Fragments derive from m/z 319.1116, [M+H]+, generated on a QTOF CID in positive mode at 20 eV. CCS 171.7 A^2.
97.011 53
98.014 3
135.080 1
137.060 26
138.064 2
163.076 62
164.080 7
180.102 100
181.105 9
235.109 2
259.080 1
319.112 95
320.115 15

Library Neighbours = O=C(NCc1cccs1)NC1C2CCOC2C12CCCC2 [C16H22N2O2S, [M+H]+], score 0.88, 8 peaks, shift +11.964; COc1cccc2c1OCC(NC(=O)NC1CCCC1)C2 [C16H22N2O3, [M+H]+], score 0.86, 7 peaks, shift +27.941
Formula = C16H18N2O3S
Smiles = c1ccc2c(c1OC)OCC(NC(=O)NCc1cccs1)C2
